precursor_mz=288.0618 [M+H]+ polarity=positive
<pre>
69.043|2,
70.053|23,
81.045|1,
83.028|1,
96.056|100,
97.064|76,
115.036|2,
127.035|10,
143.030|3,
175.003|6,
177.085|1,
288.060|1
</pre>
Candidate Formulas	C11H11F2N3O2S (+1.8 ppm), C8H12F3N3O3S (-2.2 ppm), C10H13ClF3NO3 (+3.2 ppm), C7H11F2N3O7 (-6.9 ppm), C17H9N3S (+9.8 ppm); 41 CHNOPSFCl formulas within 10 ppm
Formula	C11H11F2N3O2S
Precursor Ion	C11H12F2N3O2S+
Fragments	175.003 C7H5F2OS+; 127.035 C7H5F2+; 96.056 C4H6N3+
Smiles	Cc1cc(S(=O)(=O)Nc2c[nH]nc2C)c(F)cc1F
Name	2,4-difluoro-5-methyl-N-(3-methyl-1H-pyrazol-4-yl)benzene-1-sulfonamide
Instrument	Bruker timsTOF Pro 2
Collision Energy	40 eV
Ccs	165.4
